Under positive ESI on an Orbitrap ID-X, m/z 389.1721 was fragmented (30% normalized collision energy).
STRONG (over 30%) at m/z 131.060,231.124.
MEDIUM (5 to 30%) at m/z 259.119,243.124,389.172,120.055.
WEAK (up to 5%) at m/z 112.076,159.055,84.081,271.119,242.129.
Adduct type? [M+H]+. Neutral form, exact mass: 388.1648. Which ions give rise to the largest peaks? 259.119 C13H15N4O2+, 243.124 C13H15N4O+, 231.124 C12H15N4O+, 131.060 C8H7N2+, 120.055 C6H6N3+, 112.076 C6H10NO+. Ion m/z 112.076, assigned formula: C6H10NO+. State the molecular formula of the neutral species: C21H20N6O2. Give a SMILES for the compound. O=C(Cn1ncc2ccccc21)N1CCC(c2nc(-c3ccccn3)no2)CC1.
